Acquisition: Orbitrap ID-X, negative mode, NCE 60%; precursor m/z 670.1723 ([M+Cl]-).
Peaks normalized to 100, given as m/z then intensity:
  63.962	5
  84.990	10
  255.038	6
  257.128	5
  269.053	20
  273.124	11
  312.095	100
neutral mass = 635.2025
precursor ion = C29H32ClF3N5O6S-
formula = C29H32F3N5O6S
rdbe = 15
groups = lactam; imide; sulfonamide; urea; benzene ring; piperidine; trifluoromethyl
smiles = Cc1cc(N2C(=O)NC(=O)C2(C)C)cc(C)c1CCS(=O)(=O)N1CCC2(CC1)N=C(c1ccc(OC(F)(F)F)cc1)NC2=O
